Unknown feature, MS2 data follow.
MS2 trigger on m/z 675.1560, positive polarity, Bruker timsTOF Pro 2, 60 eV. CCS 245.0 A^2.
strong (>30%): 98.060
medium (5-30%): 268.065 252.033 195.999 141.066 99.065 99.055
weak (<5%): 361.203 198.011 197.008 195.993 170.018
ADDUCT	[2M+H]+
FORMULA	C14H13ClFN5O2
SMILES	C1C(NC(=O)c2cn(-c3cccc(Cl)c3F)nn2)CC(=O)N1C
